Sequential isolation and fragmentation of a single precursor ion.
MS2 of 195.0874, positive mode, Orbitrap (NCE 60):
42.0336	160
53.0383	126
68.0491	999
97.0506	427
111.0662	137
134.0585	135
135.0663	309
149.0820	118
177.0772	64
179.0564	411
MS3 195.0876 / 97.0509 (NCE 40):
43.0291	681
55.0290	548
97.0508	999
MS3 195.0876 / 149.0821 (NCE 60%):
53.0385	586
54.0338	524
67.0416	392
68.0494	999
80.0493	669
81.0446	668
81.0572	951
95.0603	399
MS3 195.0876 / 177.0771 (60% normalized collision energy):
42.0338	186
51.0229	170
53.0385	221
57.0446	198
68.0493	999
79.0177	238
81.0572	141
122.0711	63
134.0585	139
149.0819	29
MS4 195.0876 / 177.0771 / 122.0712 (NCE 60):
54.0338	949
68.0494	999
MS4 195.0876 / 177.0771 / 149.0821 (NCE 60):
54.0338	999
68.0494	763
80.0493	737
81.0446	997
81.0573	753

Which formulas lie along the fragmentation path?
C8H11N4O2+, minus C5H6O2 gives C3H5N4+
C8H11N4O2+, minus CH2O2 gives C7H9N4+
C8H11N4O2+, minus H2O gives C8H9N4O+, minus C2HNO gives C6H8N3+
C8H11N4O2+, minus H2O gives C8H9N4O+, minus CO gives C7H9N4+
What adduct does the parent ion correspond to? [M+H]+. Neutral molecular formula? C8H10N4O2. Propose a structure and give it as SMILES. CC1=C(C(=O)O)Cn2ncnc2N1C.
